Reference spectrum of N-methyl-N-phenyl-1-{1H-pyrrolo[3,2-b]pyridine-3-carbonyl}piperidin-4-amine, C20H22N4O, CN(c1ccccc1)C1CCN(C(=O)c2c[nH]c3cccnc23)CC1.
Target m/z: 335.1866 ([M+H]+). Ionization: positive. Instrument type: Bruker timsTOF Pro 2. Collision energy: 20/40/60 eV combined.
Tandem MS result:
strong (>30%): 145.0406
medium (5-30%): 84.0811 117.0454 228.1140 251.1568 335.1871
weak (<5%): 90.0349 98.0841 108.0813 191.1555
CCS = 176.9
